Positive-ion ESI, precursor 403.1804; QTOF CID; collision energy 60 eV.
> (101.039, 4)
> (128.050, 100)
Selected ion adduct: [M+H]+
Possible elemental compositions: C20H26N4O3S (+1.4 ppm), C10H24F6N8S (-4.4 ppm), C14H29Cl2FN6O2 (+4.5 ppm), C15H24F2N8OS (-7.6 ppm); 119 CHNOPSFCl formulas within 10 ppm
Anyone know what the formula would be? C20H26N4O3S
What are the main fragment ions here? 128.050 C9H6N+
Tentative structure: O=C(c1ccc2ccccc2n1)N1CCN(S(=O)(=O)N2CCCCCC2)CC1
